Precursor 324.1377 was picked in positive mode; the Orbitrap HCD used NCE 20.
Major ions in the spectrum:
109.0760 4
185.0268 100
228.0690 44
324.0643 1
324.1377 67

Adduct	[M+H]+
Formula	C15H21N3O3S
Smiles	CCOc1ccc(S(=O)(=O)N(C)Cc2cnn(C)c2C)cc1
